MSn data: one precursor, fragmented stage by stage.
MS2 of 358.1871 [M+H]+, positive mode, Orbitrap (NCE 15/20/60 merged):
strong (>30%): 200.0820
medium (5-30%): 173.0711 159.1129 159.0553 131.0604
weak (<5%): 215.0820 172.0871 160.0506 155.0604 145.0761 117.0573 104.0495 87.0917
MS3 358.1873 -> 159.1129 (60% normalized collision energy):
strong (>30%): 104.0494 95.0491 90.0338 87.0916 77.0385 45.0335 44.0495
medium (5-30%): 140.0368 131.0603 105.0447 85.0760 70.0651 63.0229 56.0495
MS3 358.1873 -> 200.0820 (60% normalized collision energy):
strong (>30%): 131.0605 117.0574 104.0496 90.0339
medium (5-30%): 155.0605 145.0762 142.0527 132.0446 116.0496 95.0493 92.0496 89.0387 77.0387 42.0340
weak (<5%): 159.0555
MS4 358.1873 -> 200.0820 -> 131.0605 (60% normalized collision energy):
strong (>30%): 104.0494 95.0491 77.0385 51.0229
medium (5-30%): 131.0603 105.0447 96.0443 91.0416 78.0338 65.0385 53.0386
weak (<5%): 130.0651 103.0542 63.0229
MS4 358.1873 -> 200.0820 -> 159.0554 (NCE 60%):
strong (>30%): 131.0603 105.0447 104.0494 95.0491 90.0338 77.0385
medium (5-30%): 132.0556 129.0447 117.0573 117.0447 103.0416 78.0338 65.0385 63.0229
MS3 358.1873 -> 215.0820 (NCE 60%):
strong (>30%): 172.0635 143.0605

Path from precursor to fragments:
C18H24N5O3+ -(C11H9N3O)-> C7H15N2O2+
C18H24N5O3+ -(C7H14N2O2)-> C11H10N3O+ -(C3H3NO)-> C8H7N2+
C18H24N5O3+ -(C7H14N2O2)-> C11H10N3O+ -(C2H3N)-> C9H7N2O+
C18H24N5O3+ -(C6H13N3O)-> C12H11N2O2+
Question: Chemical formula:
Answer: C18H23N5O3
Question: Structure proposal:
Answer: Cc1ccn(-c2ccccc2NC(=O)N2CCN(C(=O)C(C)O)CC2)n1
